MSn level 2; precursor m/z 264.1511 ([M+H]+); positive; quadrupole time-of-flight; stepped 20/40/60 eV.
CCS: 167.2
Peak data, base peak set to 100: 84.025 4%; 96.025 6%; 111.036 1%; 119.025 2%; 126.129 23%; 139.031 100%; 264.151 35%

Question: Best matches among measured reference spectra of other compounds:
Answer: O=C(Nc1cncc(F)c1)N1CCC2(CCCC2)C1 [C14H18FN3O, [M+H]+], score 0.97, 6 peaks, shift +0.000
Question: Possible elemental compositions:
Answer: C16H22ClN (-1.0 ppm), C14H18FN3O (+1.6 ppm), C14H21N3S (-6.8 ppm); 10 CHNOPSFCl formulas within 10 ppm
Question: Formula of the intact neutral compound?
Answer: C14H18FN3O
Question: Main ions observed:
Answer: 139.031 C6H4FN2O+; 126.129 C8H16N+; 96.025 C5H3FN+
Question: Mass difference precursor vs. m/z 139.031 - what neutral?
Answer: C8H15N
Question: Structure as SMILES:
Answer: O=C(Nc1cncc(F)c1)N1CC2CCCCC2C1
Question: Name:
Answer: (3aR,7aS)-N-(5-fluoropyridin-3-yl)-octahydro-1H-isoindole-2-carboxamide
